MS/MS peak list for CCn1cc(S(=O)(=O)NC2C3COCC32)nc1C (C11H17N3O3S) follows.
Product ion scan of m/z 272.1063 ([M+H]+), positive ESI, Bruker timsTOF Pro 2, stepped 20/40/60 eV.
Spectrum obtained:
```
82.0652 (0.05) C5H8N+
83.0492 (0.25) C5H7O+
109.0764 (0.15) C6H9N2+
115.0329 (0.05) C4H7N2S+
173.0387 (1.00) C6H9N2O2S+
175.0384 (0.07)
191.0492 (0.05)
242.0955 (0.05) C10H16N3O2S+
272.1069 (0.39) C11H18N3O3S+
```
